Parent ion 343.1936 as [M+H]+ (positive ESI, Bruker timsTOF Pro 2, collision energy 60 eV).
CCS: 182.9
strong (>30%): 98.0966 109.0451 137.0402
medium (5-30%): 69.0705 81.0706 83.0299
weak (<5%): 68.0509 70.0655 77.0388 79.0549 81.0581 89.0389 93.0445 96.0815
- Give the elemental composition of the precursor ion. C19H24FN4O+
- Write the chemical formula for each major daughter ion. 137.0402 C8H6FO+; 109.0451 C7H6F+; 98.0966 C6H12N+; 81.0706 C6H9+; 69.0705 C5H9+
- What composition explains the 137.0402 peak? C8H6FO+
- Based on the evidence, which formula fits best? C19H23FN4O
- What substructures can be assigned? amide, secondary amine, benzene ring, pyrimidine, aryl fluoride
- In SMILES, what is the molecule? Cc1ccc(F)c(C(=O)N(Cc2cncnc2)C2CCCNCC2)c1
- Annotated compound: N-(azepan-4-yl)-2-fluoro-5-methyl-N-[(pyrimidin-5-yl)methyl]benzamide
